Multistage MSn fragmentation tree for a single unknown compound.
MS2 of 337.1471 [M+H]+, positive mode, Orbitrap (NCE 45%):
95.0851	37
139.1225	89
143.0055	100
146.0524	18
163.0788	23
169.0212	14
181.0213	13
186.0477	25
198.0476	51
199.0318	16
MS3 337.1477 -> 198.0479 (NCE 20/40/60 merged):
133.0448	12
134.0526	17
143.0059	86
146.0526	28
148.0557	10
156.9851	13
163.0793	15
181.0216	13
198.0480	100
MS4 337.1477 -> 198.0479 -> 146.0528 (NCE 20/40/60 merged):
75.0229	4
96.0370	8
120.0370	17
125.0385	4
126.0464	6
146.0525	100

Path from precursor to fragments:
C18H23ClFN2O+ -(C8H13NO)-> C10H10ClFN+ -(ClH3N)-> C10H7F+
Formula: C18H22ClFN2O
Smiles: CC1(C#N)CCC(NC2CCOC2c2ccc(Cl)c(F)c2)CC1
